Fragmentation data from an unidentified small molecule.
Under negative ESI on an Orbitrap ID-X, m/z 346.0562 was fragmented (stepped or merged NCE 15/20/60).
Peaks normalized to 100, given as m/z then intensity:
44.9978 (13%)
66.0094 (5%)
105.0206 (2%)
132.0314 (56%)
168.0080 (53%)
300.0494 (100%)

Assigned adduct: [M+HCOO]-. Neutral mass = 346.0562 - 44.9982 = 301.0580 Da.
Elemental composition C10H12ClN5O4 (+0.7 ppm, RDBE 7), picked from 21 formulas within 5 ppm.
Reading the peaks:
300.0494 C10H11ClN5O4-, loss of formic acid from the adduct (CH2O2)
168.0080 C5H3ClN5-, loss of C6H10O6
132.0314 C5H2N5-, loss of C6H11ClO6
Substructures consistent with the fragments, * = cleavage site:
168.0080 *n1cnc2c(N)nc(Cl)nc21
132.0314 *c1nc(N)c2ncn(*)c2n1
Pathway/superclass/class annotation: Carbohydrates; Nucleosides; Purine nucleos(t)ides
Top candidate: 2-Chloroadenosine, C10H12ClN5O4, SMILES Nc1nc(Cl)nc2c1ncn2C1OC(CO)C(O)C1O
